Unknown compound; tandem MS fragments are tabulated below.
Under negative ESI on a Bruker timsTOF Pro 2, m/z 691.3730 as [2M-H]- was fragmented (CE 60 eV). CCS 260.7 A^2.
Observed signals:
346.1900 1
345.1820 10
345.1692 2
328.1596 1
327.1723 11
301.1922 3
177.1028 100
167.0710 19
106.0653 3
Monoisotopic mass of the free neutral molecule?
346.1893
Precursor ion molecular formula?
C38H51N4O8-
Formula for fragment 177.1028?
C10H13N2O-
Candidate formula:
C19H26N2O4
Index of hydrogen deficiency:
8
Report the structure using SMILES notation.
CCNC(=O)c1ccc(NC(=O)CC2(C(=O)O)CCCCC2)c(C)c1
